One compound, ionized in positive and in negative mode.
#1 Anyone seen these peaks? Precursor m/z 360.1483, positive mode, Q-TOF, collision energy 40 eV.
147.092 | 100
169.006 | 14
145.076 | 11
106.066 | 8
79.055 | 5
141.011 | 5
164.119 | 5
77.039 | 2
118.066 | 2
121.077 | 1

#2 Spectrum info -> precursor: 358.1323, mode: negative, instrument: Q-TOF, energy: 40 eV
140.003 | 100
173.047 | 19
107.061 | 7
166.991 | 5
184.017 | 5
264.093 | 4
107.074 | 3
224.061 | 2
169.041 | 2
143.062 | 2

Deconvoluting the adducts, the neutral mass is 359.1410 from 360.1483 as [M+H]+; 359.1396 from 358.1323 as [M-H]-.
1. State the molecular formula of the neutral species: C19H22ClN3O2
2. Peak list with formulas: from the [M+H]+ precursor, 169.006 C8H6ClO2+, 147.092 C9H11N2+, 145.076 C9H9N2+, 141.011 C7H6ClO+, 106.066 C7H8N+
3. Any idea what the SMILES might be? c1nc(C)nc2c1C(NC(=O)Cc1cccc(Cl)c1OCC)CCC2
